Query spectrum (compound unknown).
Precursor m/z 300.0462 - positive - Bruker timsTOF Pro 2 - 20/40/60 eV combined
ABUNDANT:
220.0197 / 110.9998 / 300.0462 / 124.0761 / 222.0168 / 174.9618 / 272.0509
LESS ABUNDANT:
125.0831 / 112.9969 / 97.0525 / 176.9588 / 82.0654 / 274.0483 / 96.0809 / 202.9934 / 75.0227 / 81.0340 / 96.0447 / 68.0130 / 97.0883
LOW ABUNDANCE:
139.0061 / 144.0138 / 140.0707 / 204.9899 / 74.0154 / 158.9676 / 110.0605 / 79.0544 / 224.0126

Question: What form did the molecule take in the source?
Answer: [M+H]+
Question: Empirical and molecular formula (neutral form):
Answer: C13H14ClNO3S
Question: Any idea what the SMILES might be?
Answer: C#CCCC(=O)NCCS(=O)(=O)c1ccc(Cl)cc1
Question: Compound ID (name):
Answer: N-[2-(4-chlorobenzenesulfonyl)ethyl]pent-4-ynamide
